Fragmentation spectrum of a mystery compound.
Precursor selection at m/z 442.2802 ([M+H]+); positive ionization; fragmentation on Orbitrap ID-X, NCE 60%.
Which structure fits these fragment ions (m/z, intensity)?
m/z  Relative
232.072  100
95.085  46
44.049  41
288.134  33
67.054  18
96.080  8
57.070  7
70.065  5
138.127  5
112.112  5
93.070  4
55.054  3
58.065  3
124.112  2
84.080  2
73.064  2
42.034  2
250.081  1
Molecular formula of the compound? C24H35N5O3. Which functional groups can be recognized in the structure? amide; tertiary amine; pyridine; piperidine; pyrrolidine; pyrimidine. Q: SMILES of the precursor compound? CC(C)Cn1c(=O)[nH]c(=O)c2c(C(=O)N3CCCC34CCN(C)CC4)cc(C(C)C)nc21.
